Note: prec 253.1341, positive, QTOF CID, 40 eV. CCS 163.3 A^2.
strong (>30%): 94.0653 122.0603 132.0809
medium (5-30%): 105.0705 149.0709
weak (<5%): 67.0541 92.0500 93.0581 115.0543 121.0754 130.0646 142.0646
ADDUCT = [M+H]+
FORMULA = C16H16N2O
SMILES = n1cc(C(=O)N2CCc3ccccc3C2)ccc1C
